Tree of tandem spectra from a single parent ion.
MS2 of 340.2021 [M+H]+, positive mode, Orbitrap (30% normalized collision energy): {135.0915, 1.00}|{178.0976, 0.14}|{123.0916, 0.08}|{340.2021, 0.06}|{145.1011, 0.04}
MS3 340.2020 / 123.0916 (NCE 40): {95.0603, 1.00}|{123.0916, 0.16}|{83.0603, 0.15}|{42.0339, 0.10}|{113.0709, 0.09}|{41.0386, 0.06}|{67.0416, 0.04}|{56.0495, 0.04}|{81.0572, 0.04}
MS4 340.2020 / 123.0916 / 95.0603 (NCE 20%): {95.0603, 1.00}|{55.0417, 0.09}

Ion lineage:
C20H26N3O2+, minus C13H15NO2 gives C7H11N2+, minus C2H4 gives C5H7N2+
1. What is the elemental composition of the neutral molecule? C20H25N3O2
2. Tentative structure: Cn1nc(C2CC2)cc1CNC(=O)C1CCCOC1c1ccccc1
